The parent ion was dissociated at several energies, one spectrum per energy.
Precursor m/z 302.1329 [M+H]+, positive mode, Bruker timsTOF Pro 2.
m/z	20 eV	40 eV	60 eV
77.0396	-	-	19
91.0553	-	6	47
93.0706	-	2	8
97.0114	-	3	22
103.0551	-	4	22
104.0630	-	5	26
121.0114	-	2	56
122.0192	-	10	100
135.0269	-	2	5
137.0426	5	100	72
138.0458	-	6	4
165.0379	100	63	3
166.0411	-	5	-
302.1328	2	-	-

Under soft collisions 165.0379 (C9H9OS+) leads; under hard collisions 122.0192 (C7H6S+) leads.
Which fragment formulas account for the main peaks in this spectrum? 165.0379 C9H9OS+, 137.0426 C8H9S+, 122.0192 C7H6S+, 121.0114 C7H5S+, 103.0551 C8H7+, 91.0553 C7H7+, 77.0396 C6H5+
Which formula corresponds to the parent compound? C16H19N3OS
SMILES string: C1CC1c1n[nH]c(NC(=O)c2cc(SC)ccc2C)c1C
